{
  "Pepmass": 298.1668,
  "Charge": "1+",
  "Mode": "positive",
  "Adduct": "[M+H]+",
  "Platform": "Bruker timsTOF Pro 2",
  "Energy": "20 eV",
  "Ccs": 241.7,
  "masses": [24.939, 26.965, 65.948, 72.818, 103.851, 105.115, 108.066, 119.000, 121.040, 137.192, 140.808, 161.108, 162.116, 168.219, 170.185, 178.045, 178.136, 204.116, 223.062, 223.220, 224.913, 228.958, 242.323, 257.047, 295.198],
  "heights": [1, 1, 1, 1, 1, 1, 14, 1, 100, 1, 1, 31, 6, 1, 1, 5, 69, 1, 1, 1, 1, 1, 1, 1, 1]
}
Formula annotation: C16H19N5O
Structural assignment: c1cccnc1N1CCC(NC(=O)Nc2cccnc2)CC1
